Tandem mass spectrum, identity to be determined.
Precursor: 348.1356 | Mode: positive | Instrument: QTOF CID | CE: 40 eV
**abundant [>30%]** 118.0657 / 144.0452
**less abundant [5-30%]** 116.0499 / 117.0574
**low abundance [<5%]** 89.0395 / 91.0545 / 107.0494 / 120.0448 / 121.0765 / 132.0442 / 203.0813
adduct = [M+H]+
formula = C20H17N3O3
groups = amide, imide, benzene ring, pyridine
smiles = O=C(Nc1ccc(CN2C(=O)CCC2=O)cc1)c1cc2ccccn2c1
name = N-{4-[(2,5-dioxopyrrolidin-1-yl)methyl]phenyl}indolizine-2-carboxamide
